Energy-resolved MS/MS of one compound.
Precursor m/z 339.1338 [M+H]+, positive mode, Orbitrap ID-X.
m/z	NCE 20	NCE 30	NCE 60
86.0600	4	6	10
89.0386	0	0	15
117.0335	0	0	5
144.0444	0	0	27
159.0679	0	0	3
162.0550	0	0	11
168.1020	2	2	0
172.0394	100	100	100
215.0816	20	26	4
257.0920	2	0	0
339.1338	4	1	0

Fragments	215.0816 C12H11N2O2+; 172.0394 C10H6NO2+; 162.0550 C9H8NO2+; 144.0444 C9H6NO+; 89.0386 C7H5+
Formula	C19H18N2O4
Smiles	Cc1ccc(C2COCCN2C(=O)c2c[nH]c(=O)c3ccccc23)o1
